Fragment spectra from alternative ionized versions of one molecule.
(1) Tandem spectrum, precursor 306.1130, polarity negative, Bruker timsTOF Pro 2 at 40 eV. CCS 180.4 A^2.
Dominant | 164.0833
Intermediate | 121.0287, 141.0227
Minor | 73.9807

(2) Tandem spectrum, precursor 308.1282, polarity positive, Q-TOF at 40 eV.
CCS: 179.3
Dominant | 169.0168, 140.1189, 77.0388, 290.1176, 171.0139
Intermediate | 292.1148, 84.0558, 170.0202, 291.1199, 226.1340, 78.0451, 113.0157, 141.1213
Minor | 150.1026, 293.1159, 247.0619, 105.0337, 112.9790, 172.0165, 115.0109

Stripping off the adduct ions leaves 307.1203 from 306.1130 as [M-H]-; 307.1209 from 308.1282 as [M+H]+.
Question: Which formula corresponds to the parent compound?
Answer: C14H18ClN5O
Question: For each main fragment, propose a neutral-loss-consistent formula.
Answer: from the [M-H]- precursor, 164.0833 C8H10N3O-; 141.0227 C6H6ClN2-
Question: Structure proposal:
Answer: CCCCc1cc(NC(=O)c2[nH]nc(C3CC3)c2Cl)[nH]n1
